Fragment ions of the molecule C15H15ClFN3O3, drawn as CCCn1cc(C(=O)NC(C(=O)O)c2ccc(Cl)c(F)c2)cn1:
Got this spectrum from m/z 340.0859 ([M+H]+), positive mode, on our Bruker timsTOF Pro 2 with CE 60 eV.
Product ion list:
**tall (above 30% of base peak)** 91.055 95.027 131.007 147.081
**medium (5-30%)** 111.000 117.071 119.087 143.006 158.018 159.002
**short (below 5%)** 128.991 156.001
Ion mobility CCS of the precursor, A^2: 189.8
